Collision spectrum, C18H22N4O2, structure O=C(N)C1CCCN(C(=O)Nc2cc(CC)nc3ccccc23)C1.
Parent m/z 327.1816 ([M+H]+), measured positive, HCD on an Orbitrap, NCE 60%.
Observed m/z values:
• 84.0805 → 8 <C5H10N+>
• 184.0626 → 32 <C11H8N2O+>
• 199.0864 → 100 <C12H11N2O+>
